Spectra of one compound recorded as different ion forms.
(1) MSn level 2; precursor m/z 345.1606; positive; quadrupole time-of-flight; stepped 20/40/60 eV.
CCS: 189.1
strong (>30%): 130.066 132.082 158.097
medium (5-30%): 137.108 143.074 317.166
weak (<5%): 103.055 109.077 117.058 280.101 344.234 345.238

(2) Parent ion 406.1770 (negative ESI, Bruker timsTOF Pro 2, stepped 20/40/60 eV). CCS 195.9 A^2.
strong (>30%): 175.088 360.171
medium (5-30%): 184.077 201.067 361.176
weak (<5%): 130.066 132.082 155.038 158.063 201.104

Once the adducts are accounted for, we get 361.1799 from 345.1606 as [M+H-NH3]+, 361.1788 from 406.1770 as [M+HCOO]-.
Formula	C22H23N3O2
Fragments	from the [M+HCOO]- precursor, 360.171 C22H22N3O2-; 201.067 C11H9N2O2-; 184.077 C12H10NO-; 175.088 C10H11N2O-; 132.082 C9H10N-
Name	(3S)-2-[2-(1-ethyl-1H-indol-3-yl)acetyl]-1,2,3,4-tetrahydroisoquinoline-3-carboxamide
Smiles	CCn1cc(CC(=O)N2Cc3ccccc3CC2C(N)=O)c2ccccc21
